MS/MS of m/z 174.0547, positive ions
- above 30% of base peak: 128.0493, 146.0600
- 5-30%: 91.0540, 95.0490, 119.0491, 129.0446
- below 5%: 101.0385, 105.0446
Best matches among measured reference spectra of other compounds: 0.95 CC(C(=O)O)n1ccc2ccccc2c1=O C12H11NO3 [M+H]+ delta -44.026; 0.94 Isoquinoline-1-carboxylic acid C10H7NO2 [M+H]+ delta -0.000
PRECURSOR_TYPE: [M+H]+
Suggest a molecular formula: C10H7NO2
Which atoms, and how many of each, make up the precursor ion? C10H8NO2+
What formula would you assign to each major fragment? 146.0600 C9H8NO+, 128.0493 C9H6N+
Total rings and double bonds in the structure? 8
Q: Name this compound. Quinoline-2-carboxylic acid
Annotation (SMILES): O=C(O)c1ccc2ccccc2n1
MS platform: Orbitrap ID-X
Collision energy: NCE 60
